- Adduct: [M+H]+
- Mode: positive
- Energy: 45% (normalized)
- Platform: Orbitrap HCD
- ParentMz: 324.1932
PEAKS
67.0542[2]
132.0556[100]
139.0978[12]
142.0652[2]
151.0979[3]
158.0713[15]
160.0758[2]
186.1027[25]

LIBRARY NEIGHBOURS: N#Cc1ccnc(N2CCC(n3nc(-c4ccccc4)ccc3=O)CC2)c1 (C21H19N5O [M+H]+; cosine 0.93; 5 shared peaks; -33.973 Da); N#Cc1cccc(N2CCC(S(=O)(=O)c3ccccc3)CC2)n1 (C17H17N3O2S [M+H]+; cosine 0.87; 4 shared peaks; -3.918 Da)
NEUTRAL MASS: 323.1858
FORMULA: C17H21N7
FRAGMENTS: 186.1027 C11H12N3+; 158.0713 C9H8N3+; 139.0978 C6H11N4+; 132.0556 C7H6N3+
SMILES: CN(C)c1cc(NC2CCN(c3cc(C#N)ccn3)CC2)ncn1
NAME: 2-(4-{[6-(dimethylamino)pyrimidin-4-yl]amino}piperidin-1-yl)pyridine-4-carbonitrile
